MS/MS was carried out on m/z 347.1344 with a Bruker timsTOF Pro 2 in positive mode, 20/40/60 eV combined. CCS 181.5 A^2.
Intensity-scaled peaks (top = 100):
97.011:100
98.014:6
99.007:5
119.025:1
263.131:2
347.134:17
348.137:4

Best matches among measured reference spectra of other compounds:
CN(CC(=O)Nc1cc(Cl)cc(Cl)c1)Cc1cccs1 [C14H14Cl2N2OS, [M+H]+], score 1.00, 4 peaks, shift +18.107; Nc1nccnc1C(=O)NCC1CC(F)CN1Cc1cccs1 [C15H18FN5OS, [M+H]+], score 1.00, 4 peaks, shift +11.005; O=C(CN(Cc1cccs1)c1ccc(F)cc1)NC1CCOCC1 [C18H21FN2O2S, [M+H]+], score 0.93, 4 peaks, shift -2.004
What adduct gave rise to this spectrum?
[M+H]+
Based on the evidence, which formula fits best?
C17H19FN4OS
Parent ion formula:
C17H20FN4OS+
Structure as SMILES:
CN(CC1CC(F)CN1Cc1cccs1)C(=O)c1c[nH]c(C#N)c1
